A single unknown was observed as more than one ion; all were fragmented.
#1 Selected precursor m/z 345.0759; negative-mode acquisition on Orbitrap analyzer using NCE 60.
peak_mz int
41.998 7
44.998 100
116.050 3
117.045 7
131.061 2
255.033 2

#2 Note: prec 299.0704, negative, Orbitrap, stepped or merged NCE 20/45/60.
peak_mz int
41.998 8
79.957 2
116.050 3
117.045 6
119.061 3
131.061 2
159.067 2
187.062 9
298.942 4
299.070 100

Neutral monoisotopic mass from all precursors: 300.0777 from 345.0759 as [M+HCOO]-; 300.0777 from 299.0704 as [M-H]-.
FORMULA	C15H13ClN4O
FRAGMENTS	from the [M+HCOO]- precursor, 117.045 C7H5N2-, 41.998 CNO-
NAME	3-CHLORO-N-[(1-METHYL-1H-1,2,3-BENZOTRIAZOL-5-YL)METHYL]BENZAMIDE
SMILES	Cn1nnc2cc(CNC(=O)c3cccc(Cl)c3)ccc21
